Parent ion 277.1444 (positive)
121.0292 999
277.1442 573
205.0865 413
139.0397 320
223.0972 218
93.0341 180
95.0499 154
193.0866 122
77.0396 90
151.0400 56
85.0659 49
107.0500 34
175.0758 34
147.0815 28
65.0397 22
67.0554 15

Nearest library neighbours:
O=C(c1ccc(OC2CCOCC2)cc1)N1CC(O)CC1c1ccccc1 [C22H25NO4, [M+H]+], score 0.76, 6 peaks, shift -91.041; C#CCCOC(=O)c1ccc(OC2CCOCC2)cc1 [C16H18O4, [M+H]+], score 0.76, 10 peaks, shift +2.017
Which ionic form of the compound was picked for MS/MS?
[M+H]+
Candidate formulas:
C9H20N6O2S (+1.0 ppm), C16H20O4 (+3.5 ppm), C13H24O4S (-8.7 ppm); 19 CHNOPSFCl formulas within 10 ppm
State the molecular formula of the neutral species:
C16H20O4
Q: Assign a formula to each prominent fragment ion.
205.0865 C12H13O3+, 139.0397 C7H7O3+, 121.0292 C7H5O2+
Connectivity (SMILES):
O=C(OCC1CC1)c1ccc(OC2CCOCC2)cc1
Instrument:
Bruker timsTOF Pro 2
CE:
stepped 20/40/60 eV
Collision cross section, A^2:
169.8
